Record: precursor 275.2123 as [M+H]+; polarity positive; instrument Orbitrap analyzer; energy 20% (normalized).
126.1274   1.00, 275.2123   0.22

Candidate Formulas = C17H26N2O (+1.9 ppm), C14H27FN2O2 (-2.3 ppm), C16H31ClO (-4.8 ppm); 4 CHNOPSFCl formulas within 5 ppm
Formula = C17H26N2O
Fragments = 126.1274 C8H16N+
Name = Ropivacaine
Smiles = N(C(=O)C1CCCCN1CCC)c1c(C)cccc1C
